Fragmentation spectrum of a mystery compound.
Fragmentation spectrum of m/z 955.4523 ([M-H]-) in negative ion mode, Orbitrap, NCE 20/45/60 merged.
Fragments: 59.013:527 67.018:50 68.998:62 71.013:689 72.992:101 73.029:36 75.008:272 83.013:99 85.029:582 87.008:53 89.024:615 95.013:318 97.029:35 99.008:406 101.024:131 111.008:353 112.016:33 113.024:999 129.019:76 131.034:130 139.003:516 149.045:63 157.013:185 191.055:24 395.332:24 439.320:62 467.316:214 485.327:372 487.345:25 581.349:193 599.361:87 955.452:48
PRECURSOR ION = C47H71O20-
FRAGMENTS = 113.024 C5H5O3-, 89.024 C3H5O3-, 71.013 C3H3O2-
DIAGNOSTIC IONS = 113.024 = hexuronic-acid or hexose ring fragment; 59.013 = acetate or sugar cross-ring ion
FORMULA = C47H72O20
RDBE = 12
CLASS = Lipids and lipid-like molecules / Steroids and steroid derivatives
SMILES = CC1(C)CCC2(C(=O)OC3OC(CO)C(O)C(O)C3O)CCC3(C)C(=CCC4C5(C)CC(O)C(OC6OC(C(=O)O)C(O)C(OC7OCC(O)C(O)C7O)C6O)C(C)(C=O)C5CCC43C)C2C1
NAME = Celosin H
